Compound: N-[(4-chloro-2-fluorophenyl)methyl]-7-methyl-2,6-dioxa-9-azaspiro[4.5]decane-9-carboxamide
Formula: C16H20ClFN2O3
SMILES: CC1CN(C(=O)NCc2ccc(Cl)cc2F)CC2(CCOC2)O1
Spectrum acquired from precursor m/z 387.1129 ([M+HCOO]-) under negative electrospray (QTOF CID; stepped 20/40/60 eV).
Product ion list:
85.029 3 C4H5O2-
128.993 3 C6H3ClF-
156.103 2 C8H14NO2-
164.999 4
183.997 16 C8H4ClFNO-
321.101 15 C16H18ClN2O3-
341.108 100 C16H19ClFN2O3-
